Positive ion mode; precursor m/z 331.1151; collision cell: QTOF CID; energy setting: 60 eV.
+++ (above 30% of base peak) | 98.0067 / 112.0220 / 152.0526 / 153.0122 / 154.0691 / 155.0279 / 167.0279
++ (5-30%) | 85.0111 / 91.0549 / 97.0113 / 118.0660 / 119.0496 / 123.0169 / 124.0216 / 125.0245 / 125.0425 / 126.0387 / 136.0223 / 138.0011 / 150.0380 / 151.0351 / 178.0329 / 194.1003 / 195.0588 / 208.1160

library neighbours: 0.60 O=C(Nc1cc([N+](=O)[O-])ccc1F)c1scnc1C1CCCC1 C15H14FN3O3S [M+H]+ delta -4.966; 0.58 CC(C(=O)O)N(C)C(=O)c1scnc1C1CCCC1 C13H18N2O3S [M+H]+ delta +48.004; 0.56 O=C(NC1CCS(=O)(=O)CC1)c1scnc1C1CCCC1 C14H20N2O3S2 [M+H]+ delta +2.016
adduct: [M+H]+
neutral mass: 330.1072
candidate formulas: C14H19F5OS (+0.4 ppm), C10H19FN2O9 (+1.1 ppm), C14H22N2O3S2 (+1.9 ppm), C15H10N10 (-3.5 ppm), C10H20ClFN4O5 (-8.5 ppm); 69 CHNOPSFCl formulas within 10 ppm
formula: C14H22N2O3S2
fragments: 155.0279 C6H7N2OS+, 154.0691 C8H12NS+, 153.0122 C6H5N2OS+, 112.0220 C5H6NS+, 98.0067 C4H4NS+
smiles: CC(C)(CNC(=O)c1scnc1C1CCCC1)S(C)(=O)=O
name: 4-cyclopentyl-N-(2-methanesulfonyl-2-methylpropyl)-1,3-thiazole-5-carboxamide
